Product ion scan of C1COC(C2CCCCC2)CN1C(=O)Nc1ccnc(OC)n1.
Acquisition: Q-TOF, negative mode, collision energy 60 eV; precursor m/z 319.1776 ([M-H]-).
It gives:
30-100%: 109.028,124.052
5-30%: 92.025
0-5%: 65.015,110.036,111.081
